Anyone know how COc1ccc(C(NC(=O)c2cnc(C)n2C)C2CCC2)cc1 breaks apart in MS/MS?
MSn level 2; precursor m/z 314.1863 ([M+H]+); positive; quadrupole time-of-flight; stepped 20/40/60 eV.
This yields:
314.1870  97.1% = C18H24N3O2+; 175.1122  3.8% = C12H15O+; 140.0823  100.0% = C6H10N3O+; 134.0731  2.0% = C7H8N3+; 123.0556  2.6% = C6H7N2O+; 121.0652  48.5% = C8H9O+; 108.0560  7.0% = C5H6N3+; 97.0764  36.0% = C5H9N2+; 91.0548  6.0% = C7H7+; 77.0391  2.8% = C6H5+
Collision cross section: 185.9
